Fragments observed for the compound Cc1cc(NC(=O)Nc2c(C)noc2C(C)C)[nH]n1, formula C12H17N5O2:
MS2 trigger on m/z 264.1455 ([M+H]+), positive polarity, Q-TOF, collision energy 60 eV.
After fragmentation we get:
mz:
69.009,69.046,72.082,80.051,81.046,82.067,83.025,96.057,97.041,98.072,109.028,124.051
I:
0.05,0.02,0.03,0.03,0.10,0.04,0.05,0.55,0.02,0.09,0.08,1.00
